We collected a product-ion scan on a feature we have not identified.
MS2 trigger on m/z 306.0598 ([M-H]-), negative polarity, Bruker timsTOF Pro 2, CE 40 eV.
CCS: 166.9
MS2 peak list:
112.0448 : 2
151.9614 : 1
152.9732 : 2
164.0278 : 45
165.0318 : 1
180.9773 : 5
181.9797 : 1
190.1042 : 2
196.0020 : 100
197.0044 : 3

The [M-H]- assignment implies a neutral mass of 306.0598 + 1.0073 = 307.0671 Da.
There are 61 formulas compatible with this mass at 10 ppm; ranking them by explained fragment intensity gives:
C9H15FN5O2PS +0.9 ppm, 99%
C10H17N3O4S2 +3.3 ppm, 99%
C7H16ClF2N5O2S -3.4 ppm, 99%
C11H13N7S2 -1.0 ppm, 96%
Fragment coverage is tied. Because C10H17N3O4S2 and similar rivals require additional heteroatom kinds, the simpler C11H13N7S2 is chosen (-1.0 ppm; RDBE 9).
Peak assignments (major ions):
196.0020 C7H6N3S2-, loss of C4H6N4
180.9773 C6H3N3S2-, loss of C5H9N4
164.0278 C7H6N3S-, loss of C4H6N4S
Q: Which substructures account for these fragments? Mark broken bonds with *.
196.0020 *Sc1nnc(-c2cccs2)n1C
180.9773 *Sc1nnc(-c2cccs2)n1*
164.0278 *c1nnc(-c2cccs2)n1C
The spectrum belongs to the C11H13N7S2 compound Cn1c(SCCCc2nnn[nH]2)nnc1-c1cccs1.
